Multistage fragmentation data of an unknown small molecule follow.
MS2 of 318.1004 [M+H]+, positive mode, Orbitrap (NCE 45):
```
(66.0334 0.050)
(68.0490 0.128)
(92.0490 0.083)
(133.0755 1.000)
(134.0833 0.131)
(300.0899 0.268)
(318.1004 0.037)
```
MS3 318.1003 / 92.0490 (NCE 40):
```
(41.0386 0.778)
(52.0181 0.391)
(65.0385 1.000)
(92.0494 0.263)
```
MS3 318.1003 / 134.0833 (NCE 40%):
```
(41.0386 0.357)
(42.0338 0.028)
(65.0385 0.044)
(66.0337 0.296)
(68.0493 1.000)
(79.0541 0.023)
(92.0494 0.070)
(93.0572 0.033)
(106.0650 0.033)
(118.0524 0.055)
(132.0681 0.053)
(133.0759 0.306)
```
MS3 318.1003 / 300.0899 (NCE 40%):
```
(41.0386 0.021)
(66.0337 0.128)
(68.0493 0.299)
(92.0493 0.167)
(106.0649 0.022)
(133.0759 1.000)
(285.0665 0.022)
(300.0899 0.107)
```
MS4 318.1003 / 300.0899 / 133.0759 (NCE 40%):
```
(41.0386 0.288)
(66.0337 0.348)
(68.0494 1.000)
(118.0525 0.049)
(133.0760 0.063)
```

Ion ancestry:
C16H17ClN3O2+, minus C10H11ClN2O2 gives C6H6N+
C16H17ClN3O2+, minus C8H7ClNO2 gives C8H10N2+
C16H17ClN3O2+, minus H2O gives C16H15ClN3O+, minus C8H6ClNO gives C8H9N2+
1. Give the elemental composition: C16H16ClN3O2
2. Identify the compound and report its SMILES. c1cc(NC(=O)c2cc(C)nc(C3CC3)n2)cc(Cl)c1OC
